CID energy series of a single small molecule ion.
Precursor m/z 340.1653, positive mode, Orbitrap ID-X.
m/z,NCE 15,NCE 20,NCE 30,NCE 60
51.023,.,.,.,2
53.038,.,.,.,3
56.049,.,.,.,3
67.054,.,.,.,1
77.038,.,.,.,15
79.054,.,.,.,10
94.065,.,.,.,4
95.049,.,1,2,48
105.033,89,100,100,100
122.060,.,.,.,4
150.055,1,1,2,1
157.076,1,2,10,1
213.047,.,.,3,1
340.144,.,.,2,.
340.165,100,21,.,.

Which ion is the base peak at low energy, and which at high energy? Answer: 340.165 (C19H22N3O3+) and 105.033 (C7H5O+), respectively.
Question: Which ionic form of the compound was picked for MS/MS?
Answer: [M+H]+
Question: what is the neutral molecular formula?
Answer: C19H21N3O3
Question: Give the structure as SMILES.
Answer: CCc1cc(C(=O)N2CCN(C(=O)c3ccccc3)CC2)cc(=O)[nH]1
